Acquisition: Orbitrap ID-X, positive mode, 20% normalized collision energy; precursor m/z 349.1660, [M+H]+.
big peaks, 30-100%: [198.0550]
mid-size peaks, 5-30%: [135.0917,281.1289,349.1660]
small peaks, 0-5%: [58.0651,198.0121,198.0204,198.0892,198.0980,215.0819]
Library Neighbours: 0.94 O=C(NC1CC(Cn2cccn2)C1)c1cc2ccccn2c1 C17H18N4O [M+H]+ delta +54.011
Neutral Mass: 348.1586
Formula: C20H20N4O2
Smiles: O=C(NC1CC(Cn2cccn2)C1)c1ccc(Oc2cccnc2)cc1
